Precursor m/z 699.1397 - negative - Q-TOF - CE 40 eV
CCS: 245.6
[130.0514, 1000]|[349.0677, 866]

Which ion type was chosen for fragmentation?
[2M-H]-
Which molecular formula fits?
C16H15FN2O4S
Fragment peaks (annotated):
130.0514 C5H8NO3-
Canonical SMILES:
C1COC(C(=O)O)CN1C(=O)Cc1csc(-c2cccc(F)c2)n1
